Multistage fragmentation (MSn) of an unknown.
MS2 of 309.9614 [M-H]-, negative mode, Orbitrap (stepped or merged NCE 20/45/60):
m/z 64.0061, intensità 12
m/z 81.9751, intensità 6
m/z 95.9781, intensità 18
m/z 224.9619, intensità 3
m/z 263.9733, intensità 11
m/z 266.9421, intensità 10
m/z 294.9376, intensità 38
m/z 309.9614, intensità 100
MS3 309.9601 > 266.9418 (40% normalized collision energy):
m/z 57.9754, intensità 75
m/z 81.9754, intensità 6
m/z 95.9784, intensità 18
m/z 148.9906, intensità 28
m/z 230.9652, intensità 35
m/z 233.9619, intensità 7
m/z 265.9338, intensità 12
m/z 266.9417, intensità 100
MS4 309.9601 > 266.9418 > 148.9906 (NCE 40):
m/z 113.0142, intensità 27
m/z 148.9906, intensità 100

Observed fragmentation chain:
C12H6Cl2N3OS- -(C2H3O)-> C10H3Cl2N3S-
1. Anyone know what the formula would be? C12H7Cl2N3OS
2. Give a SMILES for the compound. CSc1nc(-c2ccc(Cl)cc2Cl)[nH]c(=O)c1C#N
3. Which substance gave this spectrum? 2-(2,4-dichlorophenyl)-4-hydroxy-6-(methylsulfanyl)-5-pyrimidinecarbonitrile
